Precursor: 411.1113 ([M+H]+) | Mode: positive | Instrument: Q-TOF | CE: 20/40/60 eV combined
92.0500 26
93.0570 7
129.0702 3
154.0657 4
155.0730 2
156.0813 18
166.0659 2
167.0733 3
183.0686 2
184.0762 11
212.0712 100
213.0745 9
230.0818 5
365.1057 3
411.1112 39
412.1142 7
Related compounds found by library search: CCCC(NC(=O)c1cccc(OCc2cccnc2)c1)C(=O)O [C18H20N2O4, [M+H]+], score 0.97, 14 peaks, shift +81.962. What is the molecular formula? C22H19ClN2O4. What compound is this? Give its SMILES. O=C(NC(Cc1cccc(Cl)c1)C(=O)O)c1cccc(OCc2cccnc2)c1.
